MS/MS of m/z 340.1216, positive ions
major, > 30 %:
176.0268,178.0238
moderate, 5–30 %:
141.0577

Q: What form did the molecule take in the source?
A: [M+H]+
Q: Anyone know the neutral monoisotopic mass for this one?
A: 339.1138
Q: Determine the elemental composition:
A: C19H18ClN3O
Q: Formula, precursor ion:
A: C19H19ClN3O+
Q: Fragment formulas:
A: 176.0268 C10H7ClN+; 141.0577 C10H7N+
Q: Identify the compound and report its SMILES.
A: NC(=O)c1cccc(CCNCc2ccc(Cl)c3cccnc23)c1
Q: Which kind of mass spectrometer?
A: Bruker timsTOF Pro 2
Q: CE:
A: 40 eV
Q: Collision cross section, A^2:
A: 175.3
